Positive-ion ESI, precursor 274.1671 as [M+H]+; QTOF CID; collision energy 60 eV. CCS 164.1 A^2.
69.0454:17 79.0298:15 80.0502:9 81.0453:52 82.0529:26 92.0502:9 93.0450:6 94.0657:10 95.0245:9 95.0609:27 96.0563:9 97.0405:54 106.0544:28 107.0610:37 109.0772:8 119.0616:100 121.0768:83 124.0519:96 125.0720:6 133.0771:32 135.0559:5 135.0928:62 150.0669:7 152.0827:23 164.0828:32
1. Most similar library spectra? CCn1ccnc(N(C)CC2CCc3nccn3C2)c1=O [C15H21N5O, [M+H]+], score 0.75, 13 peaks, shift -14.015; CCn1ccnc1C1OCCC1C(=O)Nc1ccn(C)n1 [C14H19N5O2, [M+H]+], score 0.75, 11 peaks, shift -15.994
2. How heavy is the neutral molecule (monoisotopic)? 273.1590
3. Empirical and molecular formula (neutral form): C14H19N5O
4. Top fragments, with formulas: 135.0928 C8H11N2+, 133.0771 C8H9N2+, 124.0519 C5H6N3O+, 121.0768 C7H9N2+, 119.0616 C7H7N2+, 107.0610 C6H7N2+, 97.0405 C4H5N2O+, 81.0453 C4H5N2+
5. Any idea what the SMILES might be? CCn1ccnc(NCC2CCc3nccn3C2)c1=O
